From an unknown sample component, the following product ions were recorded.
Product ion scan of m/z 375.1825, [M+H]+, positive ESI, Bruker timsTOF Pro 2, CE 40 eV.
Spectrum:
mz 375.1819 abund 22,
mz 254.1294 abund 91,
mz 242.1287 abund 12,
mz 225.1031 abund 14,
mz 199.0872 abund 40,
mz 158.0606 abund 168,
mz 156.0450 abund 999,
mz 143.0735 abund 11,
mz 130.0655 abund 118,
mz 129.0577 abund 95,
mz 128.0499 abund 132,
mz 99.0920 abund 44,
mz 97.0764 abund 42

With [M+H]+ as the ion type, we get M = 375.1825 - 1.0073 = 374.1752.
Exam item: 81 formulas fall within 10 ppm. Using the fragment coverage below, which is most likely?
C19H23FN4O3 -0.5 ppm, 99%
C20H27N2O3P -1.9 ppm, 94%
C13H24FN8O2P +2.2 ppm, 98%
C21H27ClN2O2 -2.4 ppm, 94%
C22H22N4O2 +2.5 ppm, 99%
Parsimony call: C22H22N4O2 (+2.5 ppm, RDBE 14) beats C19H23FN4O3, which covers the fragments equally but needs more heteroatom kinds.
Diagnostic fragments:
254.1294 C15H16N3O+, loss of C7H7NO
199.0872 C12H11N2O+, loss of C10H12N2O
158.0606 C10H8NO+, loss of C12H15N3O
156.0450 C10H6NO+, loss of C12H17N3O
130.0655 C9H8N+, loss of C13H15N3O2
129.0577 C9H7N+, loss of C13H16N3O2
128.0499 C9H6N+, loss of C13H17N3O2
99.0920 C5H11N2+, loss of C17H12N2O2
97.0764 C5H9N2+, loss of C17H14N2O2
Verdict: O=C(CN1CCN(C(=O)c2ccc3ncccc3c2)CC1)Nc1ccccc1 (formula C22H22N4O2).
